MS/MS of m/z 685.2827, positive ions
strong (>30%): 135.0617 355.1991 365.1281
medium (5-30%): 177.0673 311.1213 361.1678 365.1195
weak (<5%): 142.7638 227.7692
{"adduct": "[2M+H]+", "formula": "C19H19FN2O3", "groups": "amide, methoxy, benzene ring, aryl fluoride", "smiles": "C(=O)(Nc1cccc(COC)c1)C(=O)NC1CCc2ccc(F)cc21", "instrument": "Bruker timsTOF Pro 2", "collision_energy": "40 eV", "ccs": "246.7"}
